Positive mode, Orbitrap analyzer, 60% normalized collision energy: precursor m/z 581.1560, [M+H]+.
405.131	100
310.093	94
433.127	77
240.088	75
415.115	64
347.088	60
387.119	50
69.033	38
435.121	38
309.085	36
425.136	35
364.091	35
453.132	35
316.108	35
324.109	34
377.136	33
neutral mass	580.1483
formula	C23H26FN6O9P
rdbe	14
groups	lactam; methoxy; aniline nitrogen; phosphate; benzene ring; pyridine; pyrimidine
smiles	c1(Nc2ccc3c(n2)N(COP(=O)(O)O)C(=O)C(C)(C)O3)nc(Nc2cc(OC)c(OC)c(OC)c2)ncc1F
name	Fostamatinib
